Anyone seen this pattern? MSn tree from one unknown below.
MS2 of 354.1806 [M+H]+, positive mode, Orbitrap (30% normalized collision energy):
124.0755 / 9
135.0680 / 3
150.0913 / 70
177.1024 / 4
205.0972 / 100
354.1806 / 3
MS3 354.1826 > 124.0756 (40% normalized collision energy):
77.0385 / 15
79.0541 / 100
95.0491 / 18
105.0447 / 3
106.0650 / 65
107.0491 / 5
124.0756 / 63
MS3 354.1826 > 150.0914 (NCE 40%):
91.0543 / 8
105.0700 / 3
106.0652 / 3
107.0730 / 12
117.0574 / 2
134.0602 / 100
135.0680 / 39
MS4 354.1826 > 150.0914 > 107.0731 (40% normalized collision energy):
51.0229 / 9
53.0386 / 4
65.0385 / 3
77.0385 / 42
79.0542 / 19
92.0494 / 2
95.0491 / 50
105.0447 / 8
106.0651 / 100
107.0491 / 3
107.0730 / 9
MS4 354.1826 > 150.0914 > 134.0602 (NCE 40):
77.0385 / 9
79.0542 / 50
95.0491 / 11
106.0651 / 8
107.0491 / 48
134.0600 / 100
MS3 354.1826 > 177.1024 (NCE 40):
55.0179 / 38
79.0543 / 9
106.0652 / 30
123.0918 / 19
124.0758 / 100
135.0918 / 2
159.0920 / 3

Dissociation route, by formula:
C20H24N3O3+ -(C11H12N2O2)-> C9H12NO+ -(C2H3O)-> C7H9N+
C20H24N3O3+ -(C11H12N2O2)-> C9H12NO+ -(CH4)-> C8H8NO+
C20H24N3O3+ -(C10H11NO2)-> C10H13N2O+
Neutral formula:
C20H23N3O3
What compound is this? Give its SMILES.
COc1ccc(C)cc1N1CC(C(=O)NCc2cccc(C)n2)CC1=O
